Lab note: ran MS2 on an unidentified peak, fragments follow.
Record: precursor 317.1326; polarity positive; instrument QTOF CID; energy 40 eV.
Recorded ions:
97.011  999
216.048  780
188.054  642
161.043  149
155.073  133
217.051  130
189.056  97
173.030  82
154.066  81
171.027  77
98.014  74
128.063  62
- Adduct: [M+H]+
- Formula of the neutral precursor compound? C17H20N2O2S
- Name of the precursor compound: 1-(3-{[(thiophen-3-yl)methyl]amino}benzoyl)piperidin-3-ol
- Give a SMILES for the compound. O=C(c1cccc(NCc2ccsc2)c1)N1CCCC(O)C1
